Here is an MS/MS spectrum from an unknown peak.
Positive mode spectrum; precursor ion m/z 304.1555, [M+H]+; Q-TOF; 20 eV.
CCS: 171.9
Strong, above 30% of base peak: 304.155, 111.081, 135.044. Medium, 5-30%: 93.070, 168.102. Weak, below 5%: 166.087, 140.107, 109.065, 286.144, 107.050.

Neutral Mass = 303.1471
Precursor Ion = C17H22NO4+
Fragments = 168.102 C9H14NO2+; 166.087 C9H12NO2+; 135.044 C8H7O2+; 111.081 C7H11O+; 93.070 C7H9+
Formula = C17H21NO4
Rdbe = 8
Groups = carboxylic acid, amide, benzene ring
Smiles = CN(Cc1ccc(C(=O)O)cc1)C(=O)C1OCC2CCCC21
